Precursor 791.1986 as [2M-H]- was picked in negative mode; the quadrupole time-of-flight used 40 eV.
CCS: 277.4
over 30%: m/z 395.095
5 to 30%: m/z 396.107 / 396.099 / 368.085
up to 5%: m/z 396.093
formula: C17H21ClN4O3S
